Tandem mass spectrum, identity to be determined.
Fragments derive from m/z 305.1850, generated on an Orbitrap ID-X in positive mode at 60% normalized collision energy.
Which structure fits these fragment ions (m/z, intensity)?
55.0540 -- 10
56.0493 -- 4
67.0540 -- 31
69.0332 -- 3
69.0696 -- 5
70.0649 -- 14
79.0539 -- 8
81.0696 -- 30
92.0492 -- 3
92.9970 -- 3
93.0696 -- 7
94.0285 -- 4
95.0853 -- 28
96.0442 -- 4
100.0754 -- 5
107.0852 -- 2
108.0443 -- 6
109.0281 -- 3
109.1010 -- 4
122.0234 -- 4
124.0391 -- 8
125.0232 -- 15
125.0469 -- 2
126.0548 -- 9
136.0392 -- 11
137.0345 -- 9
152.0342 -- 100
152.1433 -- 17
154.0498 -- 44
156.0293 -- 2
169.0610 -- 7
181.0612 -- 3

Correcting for [M+H]+, the parent compound comes out at 305.1850 - 1.0073 = 304.1777 Da.
How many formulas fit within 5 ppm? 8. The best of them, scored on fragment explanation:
C11H25N6O2P +0.2 ppm, 51%
C10H21FN8O2 +1.9 ppm, 51%
C15H26F2N2S -2.5 ppm, 80%
C17H24N2O3 -3.2 ppm, 99%
m/z 136.0392 -> C7H6NO2+ (from C17H24N2O3); no match within C15H26F2N2S.
The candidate C17H24N2O3 wins on explained fragment intensity; error -3.2 ppm, RDBE 7.
Subformula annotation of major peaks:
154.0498 C7H8NO3+, loss of C10H17N
152.1433 C10H18N+, loss of C7H7NO3
152.0342 C7H6NO3+, loss of C10H19N
136.0392 C7H6NO2+, loss of C10H19NO
95.0853 C7H11+, loss of C10H14N2O3
81.0696 C6H9+, loss of C11H16N2O3
70.0649 C4H8N+, loss of C13H17NO3; pyrrolinium (proline/pyrrolidine immonium)
67.0540 C5H7+, loss of C12H18N2O3
55.0540 C4H7+, loss of C13H18N2O3
Structure: COc1cc(=O)[nH]cc1C(=O)N1CCCC1C1CCCCC1 (C17H24N2O3).
